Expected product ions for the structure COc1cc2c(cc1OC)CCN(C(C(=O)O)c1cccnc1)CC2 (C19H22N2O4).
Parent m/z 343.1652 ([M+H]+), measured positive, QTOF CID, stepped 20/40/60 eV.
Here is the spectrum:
107.0504 3
121.0657 5
164.0777 3
165.0922 100
178.0955 7
192.1032 2
206.1183 3
207.1262 27
297.1606 6
299.1765 6
343.1660 59
CCS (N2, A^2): 182.2
